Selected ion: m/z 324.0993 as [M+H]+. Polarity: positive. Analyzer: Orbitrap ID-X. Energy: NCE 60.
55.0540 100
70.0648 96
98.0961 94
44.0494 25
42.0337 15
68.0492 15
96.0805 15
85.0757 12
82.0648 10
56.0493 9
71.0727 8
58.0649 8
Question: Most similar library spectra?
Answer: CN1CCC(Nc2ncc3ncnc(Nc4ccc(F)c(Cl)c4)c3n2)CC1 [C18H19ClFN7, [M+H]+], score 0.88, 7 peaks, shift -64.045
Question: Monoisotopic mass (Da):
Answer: 323.0915
Question: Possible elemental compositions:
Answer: C20H12F3N (-0.5 ppm), C14H20ClF2NOS (-0.6 ppm), C14H14FN3O5 (+0.9 ppm), C12H16F3N3O2S (+1.5 ppm); 32 CHNOPSFCl formulas within 5 ppm
Question: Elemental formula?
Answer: C12H16F3N3O2S
Question: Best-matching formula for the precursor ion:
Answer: C12H17F3N3O2S+
Question: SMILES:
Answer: C1CN(C)CCC1NS(=O)(=O)c1cccnc1C(F)(F)F
Question: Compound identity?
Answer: N-(1-methylpiperidin-4-yl)-2-(trifluoromethyl)pyridine-3-sulfonamide
